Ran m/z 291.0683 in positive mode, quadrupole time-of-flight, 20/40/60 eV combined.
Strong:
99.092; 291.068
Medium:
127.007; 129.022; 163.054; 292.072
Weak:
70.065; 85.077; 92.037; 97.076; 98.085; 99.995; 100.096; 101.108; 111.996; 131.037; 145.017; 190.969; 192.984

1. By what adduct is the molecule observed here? [M+H]+
2. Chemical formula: C10H15ClN4O2S
3. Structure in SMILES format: Nc1ncc(Cl)cc1S(=O)(=O)N1CCCNCC1
4. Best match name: 5-chloro-3-(1,4-diazepane-1-sulfonyl)pyridin-2-amine
